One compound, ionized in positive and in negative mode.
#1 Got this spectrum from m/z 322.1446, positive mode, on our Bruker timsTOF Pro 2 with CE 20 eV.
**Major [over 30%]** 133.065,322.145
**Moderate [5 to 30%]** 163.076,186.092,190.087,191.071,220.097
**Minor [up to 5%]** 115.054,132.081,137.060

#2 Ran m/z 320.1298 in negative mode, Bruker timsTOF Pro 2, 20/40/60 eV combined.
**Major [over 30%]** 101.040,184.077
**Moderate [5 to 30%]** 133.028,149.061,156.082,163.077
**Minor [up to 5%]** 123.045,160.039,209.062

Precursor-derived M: 321.1373 from 322.1446 as [M+H]+, 321.1371 from 320.1298 as [M-H]-.
formula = C20H19NO3
fragments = from the [M-H]- precursor, 184.077 C12H10NO-; 163.077 C10H11O2-; 149.061 C9H9O2-; 133.028 C8H5O2-; 101.040 C8H5-
smiles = COc1ccc2c(c1)OCC(C(=O)NCC#Cc1ccccc1)C2
